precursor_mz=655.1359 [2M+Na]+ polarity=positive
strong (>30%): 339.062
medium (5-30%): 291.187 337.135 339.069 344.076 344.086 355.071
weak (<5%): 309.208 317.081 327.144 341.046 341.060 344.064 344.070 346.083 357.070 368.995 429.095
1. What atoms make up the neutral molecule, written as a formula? C11H11F3N6S
2. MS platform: Bruker timsTOF Pro 2
3. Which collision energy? 20 eV
